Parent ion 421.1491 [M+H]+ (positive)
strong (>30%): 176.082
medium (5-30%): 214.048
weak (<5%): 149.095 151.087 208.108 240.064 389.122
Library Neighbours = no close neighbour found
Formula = C20H19F3N4O3
Smiles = COCCN(C)c1ccc(NC(=O)c2nc(-c3ccccc3)oc2C(F)(F)F)cn1
Name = DGAT1-IN-3
Instrument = Orbitrap ID-X
Collision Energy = NCE 45%
